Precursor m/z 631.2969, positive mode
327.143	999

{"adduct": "[2M+Na]+", "formula": "C15H20N4O3", "instrument": "Bruker timsTOF Pro 2", "collision_energy": "20 eV", "ccs": "244.7"}
